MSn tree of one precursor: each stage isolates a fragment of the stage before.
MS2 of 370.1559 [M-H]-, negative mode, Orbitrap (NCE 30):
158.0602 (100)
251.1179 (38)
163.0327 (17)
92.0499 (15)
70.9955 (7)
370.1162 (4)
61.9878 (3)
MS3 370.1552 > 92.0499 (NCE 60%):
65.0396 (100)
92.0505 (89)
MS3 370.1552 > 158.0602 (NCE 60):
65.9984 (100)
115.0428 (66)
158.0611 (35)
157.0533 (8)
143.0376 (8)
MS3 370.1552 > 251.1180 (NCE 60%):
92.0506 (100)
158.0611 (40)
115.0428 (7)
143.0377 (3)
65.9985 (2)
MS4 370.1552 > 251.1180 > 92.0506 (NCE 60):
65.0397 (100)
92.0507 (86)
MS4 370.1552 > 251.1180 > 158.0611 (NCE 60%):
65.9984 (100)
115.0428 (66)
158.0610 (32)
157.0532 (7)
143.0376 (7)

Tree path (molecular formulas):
C23H20N3O2- -(C17H14N2O2)-> C6H6N-
C23H20N3O2- -(C13H12N2O)-> C10H8NO-
C23H20N3O2- -(C7H5NO)-> C16H15N2O- -(C10H9NO)-> C6H6N-
C23H20N3O2- -(C7H5NO)-> C16H15N2O- -(C6H7N)-> C10H8NO-
1. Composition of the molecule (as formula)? C23H21N3O2
2. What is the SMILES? CC1(CC(=O)Nc2ccccc2)Nc2ccccc2C(=O)N1c1ccccc1
